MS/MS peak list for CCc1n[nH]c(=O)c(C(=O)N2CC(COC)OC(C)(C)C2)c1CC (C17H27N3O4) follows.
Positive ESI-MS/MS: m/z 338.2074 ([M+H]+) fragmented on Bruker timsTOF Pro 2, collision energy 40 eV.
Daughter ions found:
179.0822; 100.0 C9H11N2O2+ / 84.0815; 15.5 C5H10N+ / 71.0499; 6.9 C4H7O+ / 110.0970; 6.8 C7H12N+ / 197.0928; 6.2 / 160.1338; 5.8 C8H18NO2+ / 77.0394; 5.5 C6H5+ / 151.0873; 5.3 C8H11N2O+
